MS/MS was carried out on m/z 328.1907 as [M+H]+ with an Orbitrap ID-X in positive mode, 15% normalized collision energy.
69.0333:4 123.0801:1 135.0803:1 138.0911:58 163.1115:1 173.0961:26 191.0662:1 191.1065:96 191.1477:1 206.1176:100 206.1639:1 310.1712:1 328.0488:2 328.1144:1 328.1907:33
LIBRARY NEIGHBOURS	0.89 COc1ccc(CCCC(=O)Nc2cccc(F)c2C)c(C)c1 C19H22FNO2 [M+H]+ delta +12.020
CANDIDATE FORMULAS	C20H25NO3 (-0.1 ppm), C12H27ClFN5O2 (-0.9 ppm), C12H29N3O5S (+1.9 ppm), C13H31ClN3O2P (-2.5 ppm), C13H22FN7O2 (+4.7 ppm); 15 CHNOPSFCl formulas within 5 ppm
FORMULA	C20H25NO3
SMILES	CCc1ccc(OCCCC(=O)Nc2cc(C)ccc2OC)cc1
